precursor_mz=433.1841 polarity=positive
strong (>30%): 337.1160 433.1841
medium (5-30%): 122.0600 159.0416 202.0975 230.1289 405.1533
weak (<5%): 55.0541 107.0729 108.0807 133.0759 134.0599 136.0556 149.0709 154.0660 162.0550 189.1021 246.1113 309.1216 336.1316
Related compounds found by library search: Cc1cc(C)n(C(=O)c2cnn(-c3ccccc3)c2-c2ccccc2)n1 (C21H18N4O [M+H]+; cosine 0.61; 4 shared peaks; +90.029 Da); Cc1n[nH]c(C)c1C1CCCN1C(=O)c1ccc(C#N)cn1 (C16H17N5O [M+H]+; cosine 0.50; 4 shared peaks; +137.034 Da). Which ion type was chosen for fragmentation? [M+H]+. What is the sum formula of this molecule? C22H23F3N4O2. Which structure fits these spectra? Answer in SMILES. Cc1cc(-c2nnc(C3CCC3)o2)c(C)n1CC(=O)NCc1ccccc1C(F)(F)F. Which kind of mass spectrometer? Orbitrap ID-X. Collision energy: stepped or merged NCE 20/45/60.
